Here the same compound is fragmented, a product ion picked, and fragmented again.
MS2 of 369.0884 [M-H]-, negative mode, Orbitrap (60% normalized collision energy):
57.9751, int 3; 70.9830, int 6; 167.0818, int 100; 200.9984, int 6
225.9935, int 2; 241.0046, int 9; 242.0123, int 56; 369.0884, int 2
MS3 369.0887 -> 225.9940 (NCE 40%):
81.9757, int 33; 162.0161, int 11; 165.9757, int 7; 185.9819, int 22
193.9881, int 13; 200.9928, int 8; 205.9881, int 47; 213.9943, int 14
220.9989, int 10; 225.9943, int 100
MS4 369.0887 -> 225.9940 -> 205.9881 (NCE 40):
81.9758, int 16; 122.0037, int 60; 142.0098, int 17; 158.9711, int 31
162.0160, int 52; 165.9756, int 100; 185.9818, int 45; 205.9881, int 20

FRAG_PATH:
C17H16F3N2O2S- -(C7H13NO2)-> C10H3F3NS- -(FH)-> C10H2F2NS-
{"formula": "C17H17F3N2O2S", "smiles": "CC1(C(=O)Nc2nc(-c3cccc(C(F)(F)F)c3)cs2)CCOCC1"}
